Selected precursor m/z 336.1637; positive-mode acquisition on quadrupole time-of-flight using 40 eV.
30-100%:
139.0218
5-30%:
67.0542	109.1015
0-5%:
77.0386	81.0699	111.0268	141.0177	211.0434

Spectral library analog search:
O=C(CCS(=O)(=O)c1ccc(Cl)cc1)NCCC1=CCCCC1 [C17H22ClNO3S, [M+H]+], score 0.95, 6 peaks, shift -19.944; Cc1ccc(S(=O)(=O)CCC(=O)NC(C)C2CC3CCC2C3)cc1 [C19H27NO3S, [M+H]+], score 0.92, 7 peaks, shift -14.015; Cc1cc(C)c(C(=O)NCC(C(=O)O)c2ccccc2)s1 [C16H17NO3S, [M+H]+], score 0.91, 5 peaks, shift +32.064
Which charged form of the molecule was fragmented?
[M+H]+
Candidate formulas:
C13H20F3N5O2 (-1.5 ppm), C18H25NO3S (+2.7 ppm), C16H22FN5S (-4.7 ppm); 34 CHNOPSFCl formulas within 10 ppm
Formula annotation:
C18H25NO3S
Number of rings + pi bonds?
7
Functional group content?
amide, sulfone, benzene ring
Suggested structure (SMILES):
Cc1ccc(S(=O)(=O)CCC(=O)NCCC2=CCCCC2)cc1
